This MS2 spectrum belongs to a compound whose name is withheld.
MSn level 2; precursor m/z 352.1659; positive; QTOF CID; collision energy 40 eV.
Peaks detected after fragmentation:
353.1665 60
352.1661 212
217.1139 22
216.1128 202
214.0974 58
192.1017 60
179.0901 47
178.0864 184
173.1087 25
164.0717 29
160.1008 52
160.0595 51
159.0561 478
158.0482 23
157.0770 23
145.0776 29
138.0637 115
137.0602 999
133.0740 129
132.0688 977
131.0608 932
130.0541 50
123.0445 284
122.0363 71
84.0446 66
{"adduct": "[M+H]+", "neutral_mass": "351.1583", "precursor_ion": "C20H22N3O3+", "fragments": "216.1128 C12H14N3O+; 178.0864 C10H12NO2+; 159.0561 C9H7N2O+; 137.0602 C8H9O2+; 132.0688 C8H8N2+; 131.0608 C8H7N2+; 123.0445 C7H7O2+; 84.0446 C4H6NO+", "formula": "C20H21N3O3", "rdbe": "12", "groups": "amide, phenol, methoxy, benzene ring, pyridine", "smiles": "COc1cc(CN(C(=O)Cc2c[nH]c3ncccc23)C2CC2)ccc1O", "name": "N-cyclopropyl-N-[(4-hydroxy-3-methoxyphenyl)methyl]-2-{1H-pyrrolo[2,3-b]pyridin-3-yl}acetamide"}
